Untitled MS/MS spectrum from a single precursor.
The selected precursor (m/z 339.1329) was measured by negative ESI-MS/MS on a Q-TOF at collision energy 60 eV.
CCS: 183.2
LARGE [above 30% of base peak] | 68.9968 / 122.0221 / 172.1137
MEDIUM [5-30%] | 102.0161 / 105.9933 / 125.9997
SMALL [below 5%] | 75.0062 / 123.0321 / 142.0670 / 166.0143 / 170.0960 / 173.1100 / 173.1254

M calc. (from [M-H]-): 339.1329 + 1.0073 = 340.1402 Da
Accurate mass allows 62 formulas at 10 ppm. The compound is C17H19F3N2O2 (+0.9 ppm, 8 rings plus double bonds).
Given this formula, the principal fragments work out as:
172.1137 C12H14N-, loss of C5H4F3NO2
125.9997 C5HFNO2-, loss of C12H17F2N
122.0221 C4H3F3N-, loss of C13H15NO2
102.0161 C4H2F2N-, loss of C13H16FNO2
68.9968 CF3-, loss of C16H18N2O2
Fragmentation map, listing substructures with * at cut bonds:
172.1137 *N1CC2(CCCC2)c2ccccc21
68.9968 *C(F)(F)F
Assigned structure O=C(CC(=O)N1CC2(CCCC2)c2ccccc21)NCC(F)(F)F; molecular formula C17H19F3N2O2.
